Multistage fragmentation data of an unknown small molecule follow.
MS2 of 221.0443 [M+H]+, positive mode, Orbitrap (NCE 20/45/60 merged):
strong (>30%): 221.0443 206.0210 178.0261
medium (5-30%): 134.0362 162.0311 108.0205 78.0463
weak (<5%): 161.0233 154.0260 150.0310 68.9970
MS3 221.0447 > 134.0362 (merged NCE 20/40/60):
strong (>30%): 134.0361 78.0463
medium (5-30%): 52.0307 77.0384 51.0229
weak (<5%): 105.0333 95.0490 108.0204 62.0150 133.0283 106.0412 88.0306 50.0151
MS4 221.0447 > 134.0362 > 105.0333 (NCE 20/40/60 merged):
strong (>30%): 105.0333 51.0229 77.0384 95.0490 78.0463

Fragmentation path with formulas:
C11H9O5+ -(C3H3O3)-> C8H6O2+ -(CHO)-> C7H5O+
Formula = C11H8O5
Smiles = COc1cccc2oc(C(=O)O)cc(=O)c12
Name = 5-METHOXY-4-OXO-4H-CHROMENE-2-CARBOXYLIC ACID
